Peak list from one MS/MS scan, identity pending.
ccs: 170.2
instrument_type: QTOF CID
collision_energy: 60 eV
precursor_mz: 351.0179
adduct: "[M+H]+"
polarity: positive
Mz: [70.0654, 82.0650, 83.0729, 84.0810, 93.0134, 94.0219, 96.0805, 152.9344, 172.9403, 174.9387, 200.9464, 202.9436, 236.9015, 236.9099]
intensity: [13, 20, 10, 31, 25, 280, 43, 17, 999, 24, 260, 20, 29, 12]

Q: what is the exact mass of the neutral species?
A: 350.0100
Q: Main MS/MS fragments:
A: 172.9403 C6H3BrF+; 96.0805 C6H10N+; 94.0219 C6H3F+; 84.0810 C5H10N+
Q: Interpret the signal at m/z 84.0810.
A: C5H10N+
Q: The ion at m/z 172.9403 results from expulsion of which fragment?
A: C6H14N2O2S
Q: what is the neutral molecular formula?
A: C12H16BrFN2O2S
Q: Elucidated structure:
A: CNCC1CCCN1S(=O)(=O)c1ccc(F)c(Br)c1
